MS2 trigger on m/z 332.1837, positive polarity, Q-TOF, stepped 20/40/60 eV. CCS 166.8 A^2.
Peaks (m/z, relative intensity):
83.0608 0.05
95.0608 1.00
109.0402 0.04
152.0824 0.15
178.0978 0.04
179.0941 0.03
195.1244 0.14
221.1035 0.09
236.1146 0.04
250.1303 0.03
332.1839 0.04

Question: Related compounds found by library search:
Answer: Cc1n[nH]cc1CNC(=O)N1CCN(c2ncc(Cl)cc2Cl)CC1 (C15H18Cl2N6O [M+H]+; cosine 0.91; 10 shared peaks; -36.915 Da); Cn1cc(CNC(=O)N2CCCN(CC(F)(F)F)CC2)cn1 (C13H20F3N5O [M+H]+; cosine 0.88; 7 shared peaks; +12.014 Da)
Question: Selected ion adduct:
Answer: [M+H]+
Question: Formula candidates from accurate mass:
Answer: C12H22FN7O3 (-1.2 ppm), C15H21N7O2 (+2.3 ppm), C14H26ClN5O2 (-3.3 ppm); 33 CHNOPSFCl formulas within 10 ppm
Question: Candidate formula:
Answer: C15H21N7O2
Question: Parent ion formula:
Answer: C15H22N7O2+
Question: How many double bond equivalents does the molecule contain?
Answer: 9
Question: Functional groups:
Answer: methoxy; urea; piperazine; pyrazole; pyrimidine
Question: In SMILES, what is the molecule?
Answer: N(Cc1cnn(C)c1)C(=O)N1CCN(c2nccc(OC)n2)CC1
Question: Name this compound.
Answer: 4-(4-methoxypyrimidin-2-yl)-N-[(1-methyl-1H-pyrazol-4-yl)methyl]piperazine-1-carboxamide
